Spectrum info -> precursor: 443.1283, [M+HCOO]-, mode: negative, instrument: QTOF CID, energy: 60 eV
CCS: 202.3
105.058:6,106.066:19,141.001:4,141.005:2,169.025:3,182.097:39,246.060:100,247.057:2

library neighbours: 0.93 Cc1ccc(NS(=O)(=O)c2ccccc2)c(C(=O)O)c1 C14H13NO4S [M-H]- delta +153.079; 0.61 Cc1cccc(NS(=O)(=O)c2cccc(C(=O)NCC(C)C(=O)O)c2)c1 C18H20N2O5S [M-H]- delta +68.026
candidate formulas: C21H22N2O4S (+0.2 ppm), C13H18N8O7 (+0.6 ppm), C14H19FN8O3S (+4.0 ppm), C11H23FN8O3S2 (-4.4 ppm); 161 CHNOPSFCl formulas within 10 ppm
formula: C21H22N2O4S
precursor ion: C22H23N2O6S-
fragments: 246.060 C13H12NO2S-; 106.066 C7H8N-; 105.058 C7H7N-
smiles: Cc1ccc(N(CCC(=O)NCc2ccco2)S(=O)(=O)c2ccccc2)cc1
